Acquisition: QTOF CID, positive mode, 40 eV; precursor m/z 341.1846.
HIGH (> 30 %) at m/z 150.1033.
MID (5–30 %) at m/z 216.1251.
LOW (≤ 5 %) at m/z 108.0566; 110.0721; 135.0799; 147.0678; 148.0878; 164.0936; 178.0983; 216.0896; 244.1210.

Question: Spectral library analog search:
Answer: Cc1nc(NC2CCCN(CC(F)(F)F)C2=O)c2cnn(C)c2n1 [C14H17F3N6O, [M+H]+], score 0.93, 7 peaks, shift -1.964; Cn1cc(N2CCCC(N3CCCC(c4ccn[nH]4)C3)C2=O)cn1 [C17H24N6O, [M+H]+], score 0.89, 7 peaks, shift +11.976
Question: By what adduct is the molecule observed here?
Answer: [M+H]+
Question: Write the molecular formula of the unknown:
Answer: C16H20N8O
Question: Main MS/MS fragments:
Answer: 216.1251 C11H14N5+, 150.1033 C8H12N3+, 147.0678 C7H7N4+, 108.0566 C5H6N3+
Question: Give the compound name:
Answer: 3-({1,6-dimethyl-1H-pyrazolo[3,4-d]pyrimidin-4-yl}amino)-1-(1-methyl-1H-pyrazol-3-yl)piperidin-2-one
Question: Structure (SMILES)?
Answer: Cn1ccc(N2CCCC(Nc3nc(C)nc4c3cnn4C)C2=O)n1
